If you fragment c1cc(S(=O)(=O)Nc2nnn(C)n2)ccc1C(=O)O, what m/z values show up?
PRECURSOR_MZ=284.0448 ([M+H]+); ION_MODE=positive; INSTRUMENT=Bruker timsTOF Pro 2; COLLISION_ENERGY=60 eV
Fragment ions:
mz,height
85.0115,100
141.0010,97
93.0345,84
113.0070,80
94.9959,74
75.0238,69
121.0290,63
99.0548,60
97.0117,37
168.9960,36
77.0389,29
109.0295,28
103.0194,28
123.9976,27
122.9904,22
104.0273,18
86.9904,15
74.0166,12
151.9929,11
90.0340,10
